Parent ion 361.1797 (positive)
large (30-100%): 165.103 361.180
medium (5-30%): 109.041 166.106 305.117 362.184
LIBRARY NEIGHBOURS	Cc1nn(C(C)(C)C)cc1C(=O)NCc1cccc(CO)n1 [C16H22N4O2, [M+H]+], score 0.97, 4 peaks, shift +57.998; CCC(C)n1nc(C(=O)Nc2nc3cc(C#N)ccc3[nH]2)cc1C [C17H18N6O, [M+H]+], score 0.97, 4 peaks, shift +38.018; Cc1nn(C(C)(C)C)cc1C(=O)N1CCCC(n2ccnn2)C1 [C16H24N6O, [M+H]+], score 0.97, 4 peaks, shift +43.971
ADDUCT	[M+H]+
CANDIDATE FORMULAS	C19H25ClN4O (+2.0 ppm), C11H23F3N6O4 (-2.4 ppm), C14H31ClFN2O3P (-5.7 ppm), C20H20N6O (+7.1 ppm); 67 CHNOPSFCl formulas within 10 ppm
FORMULA	C19H25ClN4O
SMILES	Cc1nn(C(C)(C)C)cc1C(=O)NC1CCN(c2ccc(Cl)cc2)C1
NAME	1-tert-butyl-N-[1-(4-chlorophenyl)pyrrolidin-3-yl]-3-methyl-1H-pyrazole-4-carboxamide
INSTRUMENT	Bruker timsTOF Pro 2
COLLISION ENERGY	20 eV
CCS	197.1
